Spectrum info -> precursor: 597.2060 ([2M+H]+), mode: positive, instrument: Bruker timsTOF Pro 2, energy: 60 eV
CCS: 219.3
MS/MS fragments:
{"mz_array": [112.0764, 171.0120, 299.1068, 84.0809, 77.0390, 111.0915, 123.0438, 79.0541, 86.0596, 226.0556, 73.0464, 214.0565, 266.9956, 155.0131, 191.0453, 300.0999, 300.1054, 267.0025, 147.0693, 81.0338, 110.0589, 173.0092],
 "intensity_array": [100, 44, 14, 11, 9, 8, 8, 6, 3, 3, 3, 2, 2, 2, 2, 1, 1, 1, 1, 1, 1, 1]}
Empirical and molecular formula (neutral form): C13H18N2O4S. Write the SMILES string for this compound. C1CC(NS(=O)(=O)c2ccccc2OC)CC(=O)N1C.
